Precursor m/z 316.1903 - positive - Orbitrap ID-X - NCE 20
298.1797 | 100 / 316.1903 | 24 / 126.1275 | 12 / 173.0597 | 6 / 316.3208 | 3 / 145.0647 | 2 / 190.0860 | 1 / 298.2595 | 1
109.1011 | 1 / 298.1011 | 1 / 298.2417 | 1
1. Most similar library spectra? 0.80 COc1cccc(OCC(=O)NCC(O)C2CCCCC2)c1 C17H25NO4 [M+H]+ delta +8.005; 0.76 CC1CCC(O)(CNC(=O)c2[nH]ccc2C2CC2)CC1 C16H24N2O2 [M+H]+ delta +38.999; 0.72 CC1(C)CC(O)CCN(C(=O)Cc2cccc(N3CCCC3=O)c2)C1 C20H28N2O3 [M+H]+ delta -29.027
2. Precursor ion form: [M+H]+
3. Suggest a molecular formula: C19H25NO3
4. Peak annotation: 298.1797 C19H24NO2+; 173.0597 C11H9O2+; 126.1275 C8H16N+
5. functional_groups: carboxylic acid; amide; benzene ring; pyrrolidine
6. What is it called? Mitiglinide
7. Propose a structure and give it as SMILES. O=C(O)C(CC(=O)N1CC2CCCCC2C1)Cc1ccccc1
